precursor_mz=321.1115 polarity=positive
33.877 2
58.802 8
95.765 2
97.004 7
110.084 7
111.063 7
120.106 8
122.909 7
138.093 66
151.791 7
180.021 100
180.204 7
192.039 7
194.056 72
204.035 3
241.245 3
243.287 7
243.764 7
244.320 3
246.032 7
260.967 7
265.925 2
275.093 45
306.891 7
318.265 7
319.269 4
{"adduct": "[M+H]+", "formula": "C15H17ClN4O2", "smiles": "c1cc(-n2cc(C(=O)N3CC(C)OC(C)C3)nn2)ccc1Cl", "instrument": "Bruker timsTOF Pro 2", "collision_energy": "20 eV", "ccs": "258.6"}
